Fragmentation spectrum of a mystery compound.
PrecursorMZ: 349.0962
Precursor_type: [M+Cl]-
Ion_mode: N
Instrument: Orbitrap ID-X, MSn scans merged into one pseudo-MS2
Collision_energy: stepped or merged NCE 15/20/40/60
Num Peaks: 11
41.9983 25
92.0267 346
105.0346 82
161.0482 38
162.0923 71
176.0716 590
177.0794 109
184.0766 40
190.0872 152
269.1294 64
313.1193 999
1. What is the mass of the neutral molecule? 314.1267
2. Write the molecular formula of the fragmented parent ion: C17H18ClN2O4-
3. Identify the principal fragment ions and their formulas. 313.1193 C17H17N2O4-; 190.0872 C11H12NO2-; 176.0716 C10H10NO2-
4. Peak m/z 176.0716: C10H10NO2-
5. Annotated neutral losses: ClH (hydrogen chloride) to 313.1193
6. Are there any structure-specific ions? 41.9983 = cyanate
7. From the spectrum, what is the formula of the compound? C17H18N2O4
8. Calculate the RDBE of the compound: 10
9. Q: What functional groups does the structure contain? carboxylic acid, amide, benzene ring, pyridine
10. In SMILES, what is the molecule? c1ccc(OCc2cccnc2)cc1C(=O)NC(C)(C)C(=O)O
